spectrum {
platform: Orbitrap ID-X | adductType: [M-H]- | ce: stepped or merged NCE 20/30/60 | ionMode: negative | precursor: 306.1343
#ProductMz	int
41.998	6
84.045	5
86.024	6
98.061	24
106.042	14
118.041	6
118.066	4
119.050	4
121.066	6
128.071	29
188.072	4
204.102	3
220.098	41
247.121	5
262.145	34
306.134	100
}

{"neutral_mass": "307.1420", "precursor_ion": "C16H20NO5-", "fragments": "262.145 C15H20NO3-; 220.098 C12H14NO3-; 128.071 C6H10NO2-; 106.042 C7H6O-; 98.061 C5H8NO-", "diagnostic_ions": "41.998 = cyanate", "formula": "C16H21NO5", "smiles": "COc1cc(C(=O)O)ccc1CCNC(=O)C1(C)CCCO1"}
